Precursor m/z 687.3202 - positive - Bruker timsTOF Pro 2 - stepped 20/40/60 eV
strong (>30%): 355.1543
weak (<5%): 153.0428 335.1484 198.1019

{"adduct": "[2M+Na]+", "formula": "C17H21FN4O2", "fragments": "355.1543 C17H21FN4NaO2+; 335.1484 C17H20N4NaO2+; 153.0428 C8H6N2Na+", "rdbe": "9", "groups": "amide; tertiary amine; benzene ring; morpholine; pyrrolidine; pyrazole", "smiles": "O=C(C1CC(F)CN1Cc1ccc2cn[nH]c2c1)N1CCOCC1"}
